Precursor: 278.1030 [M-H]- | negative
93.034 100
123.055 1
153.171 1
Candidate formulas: C14H17NO5 (-1.4 ppm), C11H18FNO6 (-5.5 ppm), C7H14F5N5O (-5.6 ppm), C15H13N5O (-6.2 ppm), C8H15F2N7S (+9.0 ppm); 20 CHNOPSFCl formulas within 10 ppm. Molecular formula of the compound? C14H17NO5. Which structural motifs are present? carboxylic acid, amide, benzene ring, morpholine. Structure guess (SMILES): CC(Oc1ccccc1)C(=O)N1CCOCC1C(=O)O. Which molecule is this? 4-(2-phenoxypropanoyl)morpholine-3-carboxylic acid. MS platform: Bruker timsTOF Pro 2. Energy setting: 60 eV. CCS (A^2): 174.8.
